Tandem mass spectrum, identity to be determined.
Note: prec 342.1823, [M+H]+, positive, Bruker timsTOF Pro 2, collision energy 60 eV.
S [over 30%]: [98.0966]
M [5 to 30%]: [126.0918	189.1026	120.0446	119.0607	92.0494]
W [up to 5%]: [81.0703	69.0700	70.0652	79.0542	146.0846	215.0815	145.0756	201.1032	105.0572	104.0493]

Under [M+H]+, neutral M equals 342.1823 - 1.0073 = 341.1750 Da.
The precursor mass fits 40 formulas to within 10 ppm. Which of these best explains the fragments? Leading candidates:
C12H23N9OS +1.2 ppm, 97%
C19H23N3O3 +3.2 ppm, 98%
C13H24N7O2P +6.2 ppm, 98%
C14H21F2N7O -7.4 ppm, 98%
C12H20FN9O2 +7.7 ppm, 98%
Result: C19H23N3O3 (+3.2 ppm, RDBE 10). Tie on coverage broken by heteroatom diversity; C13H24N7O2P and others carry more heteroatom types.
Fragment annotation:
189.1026 C11H13N2O+, loss of C8H11NO2
126.0918 C7H12NO+, loss of C12H12N2O2
120.0446 C7H6NO+, loss of C12H18N2O2
119.0607 C7H7N2+, loss of C12H17NO3
98.0966 C6H12N+, loss of C13H12N2O3
Which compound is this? N-[4-(4,5-dimethyl-1,3-oxazol-2-yl)phenyl]-2-(2-oxoazepan-1-yl)acetamide, C19H23N3O3, SMILES Cc1nc(-c2ccc(NC(=O)CN3CCCCCC3=O)cc2)oc1C.
